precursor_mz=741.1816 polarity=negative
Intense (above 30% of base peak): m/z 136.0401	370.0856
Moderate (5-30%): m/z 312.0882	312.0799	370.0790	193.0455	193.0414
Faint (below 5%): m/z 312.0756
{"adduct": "[2M-H]-", "formula": "C18H17N3O4S", "fragments": "136.0401 C7H6NO2-", "smiles": "Cc1cc(-c2csc(NC(=O)COc3ccc(C(N)=O)cc3)n2)c(C)o1", "instrument": "Bruker timsTOF Pro 2", "collision_energy": "60 eV", "ccs": "258.1"}
